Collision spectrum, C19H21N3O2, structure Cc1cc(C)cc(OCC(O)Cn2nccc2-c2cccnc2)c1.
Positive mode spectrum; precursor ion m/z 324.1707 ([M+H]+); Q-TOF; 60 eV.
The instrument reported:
> 117.058	6
> 130.066	3
> 131.061	13
> 146.072	4 (C8H8N3+)
> 158.072	100 (C9H8N3+)
> 186.104	16 (C11H12N3+)
> 202.098	3 (C11H12N3O+)
